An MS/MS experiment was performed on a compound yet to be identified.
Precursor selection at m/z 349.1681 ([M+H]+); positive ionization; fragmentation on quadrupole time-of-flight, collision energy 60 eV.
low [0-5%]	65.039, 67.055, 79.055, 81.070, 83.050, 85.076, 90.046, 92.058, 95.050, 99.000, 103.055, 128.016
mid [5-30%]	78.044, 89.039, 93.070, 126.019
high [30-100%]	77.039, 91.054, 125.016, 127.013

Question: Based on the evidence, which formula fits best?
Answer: C19H25ClN2O2
Question: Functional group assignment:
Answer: amide; tertiary amine; benzene ring; piperazine; aryl chloride
Question: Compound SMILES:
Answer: O=C(C1CC12CCOCC2)N1CCN(Cc2ccc(Cl)cc2)CC1
